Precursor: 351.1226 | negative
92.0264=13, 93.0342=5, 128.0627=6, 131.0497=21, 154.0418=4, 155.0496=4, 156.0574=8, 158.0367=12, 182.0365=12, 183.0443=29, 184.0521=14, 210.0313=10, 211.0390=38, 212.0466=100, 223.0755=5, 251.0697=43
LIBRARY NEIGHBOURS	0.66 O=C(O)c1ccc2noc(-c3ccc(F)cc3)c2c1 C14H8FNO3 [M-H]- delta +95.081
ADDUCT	[M-H]-
FORMULA	C21H20O5
FRAGMENTS	251.0697 C16H11O3-; 212.0466 C13H8O3-; 211.0390 C13H7O3-; 184.0521 C12H8O2-; 183.0443 C12H7O2-; 182.0365 C12H6O2-; 131.0497 C9H7O-; 92.0264 C6H4O-
SMILES	C#CCOc1ccc(C(=O)c2ccc(OCCCCC(=O)O)cc2)cc1
NAME	5-(4-(4-(Prop-2-yn-1-yloxy)benzoyl)phenoxy)pentanoic acid
INSTRUMENT	Orbitrap ID-X, MSn scans merged into one pseudo-MS2
COLLISION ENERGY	merged NCE 15/20/40/60
